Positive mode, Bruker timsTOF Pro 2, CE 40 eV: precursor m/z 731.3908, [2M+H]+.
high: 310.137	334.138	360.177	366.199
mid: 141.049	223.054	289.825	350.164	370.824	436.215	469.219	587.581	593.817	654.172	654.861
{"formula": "C19H25F2N3O2", "smiles": "CC(C)(C)c1nn(C)cc1C(=O)Nc1cc(F)c(OC(C)(C)C)c(F)c1"}
